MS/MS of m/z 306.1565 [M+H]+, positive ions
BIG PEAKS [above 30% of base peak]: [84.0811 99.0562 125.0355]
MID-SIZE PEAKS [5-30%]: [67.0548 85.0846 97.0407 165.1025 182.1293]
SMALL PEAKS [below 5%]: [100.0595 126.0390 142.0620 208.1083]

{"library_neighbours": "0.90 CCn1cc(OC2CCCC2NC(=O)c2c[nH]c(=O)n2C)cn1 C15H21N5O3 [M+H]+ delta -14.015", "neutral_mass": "305.1488", "formula": "C14H19N5O3", "precursor_ion": "C14H20N5O3+", "fragments": "182.1293 C9H16N3O+; 165.1025 C9H13N2O+; 142.0620 C5H8N3O2+; 125.0355 C5H5N2O2+; 99.0562 C4H7N2O+; 97.0407 C4H5N2O+; 84.0811 C5H10N+; 67.0548 C5H7+", "smiles": "Cn1cc(OC2CCCC2NC(=O)c2c[nH]c(=O)n2C)cn1", "name": "3-methyl-N-[(1S,2R)-2-[(1-methyl-1H-pyrazol-4-yl)oxy]cyclopentyl]-2-oxo-2,3-dihydro-1H-imidazole-4-carboxamide", "instrument": "Bruker timsTOF Pro 2", "collision_energy": "40 eV", "ccs": "174.2"}
